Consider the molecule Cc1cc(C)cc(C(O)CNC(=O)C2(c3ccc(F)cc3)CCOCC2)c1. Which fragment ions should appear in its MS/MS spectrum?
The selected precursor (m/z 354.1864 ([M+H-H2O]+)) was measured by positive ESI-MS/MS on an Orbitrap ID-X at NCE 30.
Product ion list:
strong (>30%): 179.0863
medium (5-30%): 109.0444 161.0757 149.0757 135.0600 148.1117 123.0600
weak (<5%): 151.0549 151.0913
